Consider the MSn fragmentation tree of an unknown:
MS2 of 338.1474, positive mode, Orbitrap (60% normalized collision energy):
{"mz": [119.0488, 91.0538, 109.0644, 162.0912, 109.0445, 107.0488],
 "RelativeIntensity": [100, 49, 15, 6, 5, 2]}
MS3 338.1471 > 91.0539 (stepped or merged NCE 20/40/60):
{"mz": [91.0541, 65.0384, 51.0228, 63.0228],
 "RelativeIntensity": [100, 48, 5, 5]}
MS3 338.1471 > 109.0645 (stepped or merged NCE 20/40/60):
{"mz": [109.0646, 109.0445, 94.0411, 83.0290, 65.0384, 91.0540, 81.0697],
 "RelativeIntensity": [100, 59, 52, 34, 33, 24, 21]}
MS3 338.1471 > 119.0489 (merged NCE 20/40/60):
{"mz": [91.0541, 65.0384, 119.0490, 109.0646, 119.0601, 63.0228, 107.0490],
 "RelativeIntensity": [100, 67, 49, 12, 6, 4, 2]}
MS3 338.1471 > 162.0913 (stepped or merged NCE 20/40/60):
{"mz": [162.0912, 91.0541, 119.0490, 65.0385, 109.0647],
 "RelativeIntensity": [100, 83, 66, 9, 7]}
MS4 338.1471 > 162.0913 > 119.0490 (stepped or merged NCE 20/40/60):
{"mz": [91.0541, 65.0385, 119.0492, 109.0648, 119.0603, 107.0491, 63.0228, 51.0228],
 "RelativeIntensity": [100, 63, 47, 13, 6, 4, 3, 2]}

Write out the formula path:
C17H19F3N3O+ -(C10H12F3N3O)-> C7H7+
C17H19F3N3O+ -(C9H12F3N3)-> C8H7O+
C17H19F3N3O+ -(C7H7F3N2)-> C10H12NO+ -(C2H5N)-> C8H7O+
- Selected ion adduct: [M+H]+
- Formula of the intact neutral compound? C17H18F3N3O
- Structural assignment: C(CNC(=O)c1ccccc1C)n1nc(C(F)(F)F)cc1C1CC1
